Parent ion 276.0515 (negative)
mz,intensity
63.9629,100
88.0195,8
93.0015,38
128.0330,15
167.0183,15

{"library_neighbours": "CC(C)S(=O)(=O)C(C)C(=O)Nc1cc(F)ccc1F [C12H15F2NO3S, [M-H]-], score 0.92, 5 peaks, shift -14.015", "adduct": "[M-H]-", "formula": "C11H13F2NO3S", "name": "N-(3,4-difluorophenyl)-2-(ethanesulfonyl)propanamide", "smiles": "CCS(=O)(=O)C(C)C(=O)Nc1ccc(F)c(F)c1", "instrument": "Bruker timsTOF Pro 2", "collision_energy": "60 eV", "ccs": "155.7"}
